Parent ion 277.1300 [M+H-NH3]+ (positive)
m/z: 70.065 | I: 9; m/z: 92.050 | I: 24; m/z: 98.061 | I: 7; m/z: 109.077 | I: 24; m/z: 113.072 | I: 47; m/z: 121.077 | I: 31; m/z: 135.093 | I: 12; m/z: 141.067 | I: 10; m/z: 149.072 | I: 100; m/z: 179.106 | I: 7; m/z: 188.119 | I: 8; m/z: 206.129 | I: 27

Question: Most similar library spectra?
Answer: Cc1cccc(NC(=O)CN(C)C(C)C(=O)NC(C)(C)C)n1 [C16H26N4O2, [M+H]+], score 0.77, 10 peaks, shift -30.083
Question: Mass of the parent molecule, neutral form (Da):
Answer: 293.1488
Question: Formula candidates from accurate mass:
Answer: C13H19N5O3 (+1.6 ppm), C11H21F2N5S (+2.4 ppm), C13H27NO2S2 (+3.2 ppm), C12H24ClN3O3 (-4.6 ppm), C13H22ClF2N3 (+7.6 ppm); 14 CHNOPSFCl formulas within 10 ppm
Question: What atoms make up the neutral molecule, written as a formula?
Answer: C13H19N5O3
Question: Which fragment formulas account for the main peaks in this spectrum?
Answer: 206.129 C11H16N3O+, 149.072 C8H9N2O+, 141.067 C6H9N2O2+, 121.077 C7H9N2+, 113.072 C5H9N2O+, 109.077 C6H9N2+, 92.050 C6H6N+, 70.065 C4H8N+
Question: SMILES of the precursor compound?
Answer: Cc1cccc(NC(=O)CN(C)C(C)C(=O)NC(N)=O)n1
Question: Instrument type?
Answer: Bruker timsTOF Pro 2
Question: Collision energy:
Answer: 20/40/60 eV combined
Question: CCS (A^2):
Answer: 161.8
